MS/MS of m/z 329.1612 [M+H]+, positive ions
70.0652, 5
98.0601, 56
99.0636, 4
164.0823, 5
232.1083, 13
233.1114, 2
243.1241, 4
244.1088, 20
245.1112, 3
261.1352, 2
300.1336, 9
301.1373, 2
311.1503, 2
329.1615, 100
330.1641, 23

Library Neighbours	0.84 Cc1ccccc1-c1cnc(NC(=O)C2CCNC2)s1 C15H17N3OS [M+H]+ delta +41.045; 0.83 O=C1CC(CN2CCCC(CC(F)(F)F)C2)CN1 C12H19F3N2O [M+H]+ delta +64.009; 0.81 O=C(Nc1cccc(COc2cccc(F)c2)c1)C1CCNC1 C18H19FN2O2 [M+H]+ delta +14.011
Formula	C17H20N4O3
Fragments	300.1336 C16H18N3O3+, 244.1088 C13H14N3O2+, 232.1083 C12H14N3O2+, 164.0823 C8H10N3O+, 98.0601 C5H8NO+
Smiles	O=C(Nc1ccc(OCc2noc(C3CC3)n2)cc1)C1CCNC1
Instrument	Bruker timsTOF Pro 2
Collision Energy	20 eV
Ccs	191.9
